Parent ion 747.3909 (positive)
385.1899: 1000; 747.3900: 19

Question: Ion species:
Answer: [2M+Na]+
Question: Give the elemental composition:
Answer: C20H27FN2O3
Question: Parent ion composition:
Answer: C40H54F2N4NaO6+
Question: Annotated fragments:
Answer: 385.1899 C20H27FN2NaO3+
Question: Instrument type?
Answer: Bruker timsTOF Pro 2
Question: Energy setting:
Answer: 20 eV
Question: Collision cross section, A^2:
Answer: 258.5
